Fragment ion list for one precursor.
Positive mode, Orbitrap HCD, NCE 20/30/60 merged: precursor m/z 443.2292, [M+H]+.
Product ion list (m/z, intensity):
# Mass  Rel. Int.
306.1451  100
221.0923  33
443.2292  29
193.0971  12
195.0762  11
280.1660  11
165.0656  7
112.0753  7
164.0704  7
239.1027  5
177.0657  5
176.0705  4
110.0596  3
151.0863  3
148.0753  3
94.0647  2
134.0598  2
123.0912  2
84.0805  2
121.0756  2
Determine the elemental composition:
C23H30N4O5
Output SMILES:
o1c(C2CCN(C(=O)Nc3ccc(OC)cc3C)CC2)nc(C(=O)N2CCOCC2)c1C
Any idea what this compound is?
N-(4-METHOXY-2-METHYLPHENYL)-4-[5-METHYL-4-(MORPHOLINE-4-CARBONYL)-1,3-OXAZOL-2-YL]PIPERIDINE-1-CARBOXAMIDE
